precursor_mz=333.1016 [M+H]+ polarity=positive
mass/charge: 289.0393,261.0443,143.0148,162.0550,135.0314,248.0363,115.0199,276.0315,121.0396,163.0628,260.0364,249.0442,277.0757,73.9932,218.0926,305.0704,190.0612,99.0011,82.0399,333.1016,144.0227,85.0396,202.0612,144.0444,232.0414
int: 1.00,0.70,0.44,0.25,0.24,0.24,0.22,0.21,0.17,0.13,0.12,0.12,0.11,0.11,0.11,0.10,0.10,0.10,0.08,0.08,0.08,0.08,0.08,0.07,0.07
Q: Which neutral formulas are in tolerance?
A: C15H16N4O3S (0.0 ppm), C15H22ClO4P (-0.3 ppm), C16H22Cl2O3 (-0.8 ppm), C16H9FN8 (+2.7 ppm); 41 CHNOPSFCl formulas within 5 ppm
Q: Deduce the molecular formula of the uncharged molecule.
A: C15H16N4O3S
Q: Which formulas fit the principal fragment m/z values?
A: 289.0393 C12H9N4O3S+, 276.0315 C11H8N4O3S+, 261.0443 C11H9N4O2S+
Q: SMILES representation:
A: CCOc1cccc(-c2nn3c(=O)c(C)nnc3s2)c1OCC
Q: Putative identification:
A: 7-(2,3-diethoxyphenyl)-3-methyl-4H-[1,3,4]thiadiazolo[2,3-c][1,2,4]triazin-4-one
Q: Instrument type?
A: Orbitrap ID-X
Q: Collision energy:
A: NCE 45%
